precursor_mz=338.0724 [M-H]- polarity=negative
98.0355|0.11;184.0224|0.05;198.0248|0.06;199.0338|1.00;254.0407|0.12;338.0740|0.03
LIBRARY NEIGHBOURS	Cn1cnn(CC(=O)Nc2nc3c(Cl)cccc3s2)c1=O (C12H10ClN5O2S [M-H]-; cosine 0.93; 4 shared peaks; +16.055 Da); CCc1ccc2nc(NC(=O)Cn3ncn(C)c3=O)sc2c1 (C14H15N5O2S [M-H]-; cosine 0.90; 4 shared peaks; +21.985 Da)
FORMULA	C16H13N5O2S
SMILES	Cn1cnn(CC(=O)Nc2nc3c(ccc4ccccc43)s2)c1=O
INSTRUMENT	Bruker timsTOF Pro 2
COLLISION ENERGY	40 eV
CCS	181.1
